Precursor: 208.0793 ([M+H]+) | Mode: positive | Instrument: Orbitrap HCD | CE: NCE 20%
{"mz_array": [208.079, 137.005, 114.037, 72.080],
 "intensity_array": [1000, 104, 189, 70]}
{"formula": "C11H13NOS", "smiles": "Oc1ccccc1C(=S)N1CCCC1", "name": "K-Ras-IN-1"}
